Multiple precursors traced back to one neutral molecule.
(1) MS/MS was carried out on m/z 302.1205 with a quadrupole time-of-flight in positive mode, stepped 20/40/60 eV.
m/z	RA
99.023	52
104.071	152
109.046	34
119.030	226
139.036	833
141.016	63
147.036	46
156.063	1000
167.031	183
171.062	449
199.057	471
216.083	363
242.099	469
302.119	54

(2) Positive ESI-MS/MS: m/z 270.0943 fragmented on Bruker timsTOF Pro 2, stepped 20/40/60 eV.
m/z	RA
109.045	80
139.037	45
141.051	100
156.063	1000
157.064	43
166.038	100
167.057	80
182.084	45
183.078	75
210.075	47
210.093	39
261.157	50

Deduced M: 301.1132 from 302.1205 as [M+H]+; 301.1132 from 270.0943 as [M+H-CH3OH]+.
Candidate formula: C14H17F2NO4. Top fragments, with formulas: from the [M+H-CH3OH]+ precursor, 210.075 C11H10F2NO+; 156.063 C8H8F2N+; 141.051 C8H7F2+; 139.037 C8H5F2+; 109.045 C7H6F+. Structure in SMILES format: COC(=O)C(C)(NC(=O)C(C)OC)c1cc(F)ccc1F. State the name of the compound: methyl 2-(2,5-difluorophenyl)-2-(2-methoxypropanamido)propanoate.
